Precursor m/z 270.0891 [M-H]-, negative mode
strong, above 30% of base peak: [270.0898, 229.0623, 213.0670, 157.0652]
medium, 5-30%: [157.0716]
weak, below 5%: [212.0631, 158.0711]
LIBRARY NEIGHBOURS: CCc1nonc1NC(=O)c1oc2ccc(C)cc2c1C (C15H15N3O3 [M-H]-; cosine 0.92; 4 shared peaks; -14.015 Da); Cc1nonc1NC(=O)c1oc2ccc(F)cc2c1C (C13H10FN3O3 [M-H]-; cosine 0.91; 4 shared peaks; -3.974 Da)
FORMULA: C14H13N3O3
FRAGMENTS: 157.0652 C11H9O-
SMILES: Cc1ccc2oc(C(=O)Nc3nonc3C)c(C)c2c1
INSTRUMENT: Bruker timsTOF Pro 2
COLLISION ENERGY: stepped 20/40/60 eV
CCS: 165.8
